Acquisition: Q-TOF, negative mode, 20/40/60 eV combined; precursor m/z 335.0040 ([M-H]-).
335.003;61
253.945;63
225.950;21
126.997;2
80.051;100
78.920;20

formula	C14H13BrN2O3
precursor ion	C14H12BrN2O3-
fragments	253.945 C9H5BrNO3-, 225.950 C8H5BrNO2-, 80.051 C5H6N-, 78.920 Br-
smiles	N#CC1(C(=O)NCc2cc(Br)c3c(c2)OCO3)CCC1
